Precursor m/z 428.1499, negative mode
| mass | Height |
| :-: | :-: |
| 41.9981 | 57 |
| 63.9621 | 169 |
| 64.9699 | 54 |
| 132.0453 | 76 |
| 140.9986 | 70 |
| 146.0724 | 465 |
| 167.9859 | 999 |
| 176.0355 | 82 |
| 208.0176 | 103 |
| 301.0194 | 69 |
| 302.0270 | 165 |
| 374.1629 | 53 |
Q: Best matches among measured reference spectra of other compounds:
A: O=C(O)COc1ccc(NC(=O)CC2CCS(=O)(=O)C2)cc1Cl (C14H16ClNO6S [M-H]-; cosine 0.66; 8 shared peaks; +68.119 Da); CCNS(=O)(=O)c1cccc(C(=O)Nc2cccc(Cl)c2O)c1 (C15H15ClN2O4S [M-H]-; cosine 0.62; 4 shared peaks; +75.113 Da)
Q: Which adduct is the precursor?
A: [M+Cl]-
Q: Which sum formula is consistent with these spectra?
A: C21H23N5O3
Q: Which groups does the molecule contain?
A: amide, benzene ring, pyridine, morpholine, pyrazole
Q: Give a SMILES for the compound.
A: O=C(c1cccc(NC(=O)c2cnc3c(c2)c(C)nn3C)c1C)N1CCOCC1
Q: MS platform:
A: Orbitrap ID-X
Q: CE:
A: 60% (normalized)
